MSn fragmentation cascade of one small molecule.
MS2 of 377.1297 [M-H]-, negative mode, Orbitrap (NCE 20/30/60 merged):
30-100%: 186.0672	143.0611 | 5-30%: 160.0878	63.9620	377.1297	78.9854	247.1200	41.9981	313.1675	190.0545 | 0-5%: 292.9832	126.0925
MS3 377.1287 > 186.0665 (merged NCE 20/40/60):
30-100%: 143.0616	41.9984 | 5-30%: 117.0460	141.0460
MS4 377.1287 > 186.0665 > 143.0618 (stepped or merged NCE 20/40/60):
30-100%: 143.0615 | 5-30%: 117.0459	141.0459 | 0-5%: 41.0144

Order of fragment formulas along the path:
C17H21N4O4S- -(C7H13NO3S)-> C10H8N3O- -(CHNO)-> C9H7N2-
{"formula": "C17H22N4O4S", "smiles": "CC(NC(=O)N1CCOC2(CCS(=O)(=O)C2)C1)c1nc2ccccc2[nH]1"}
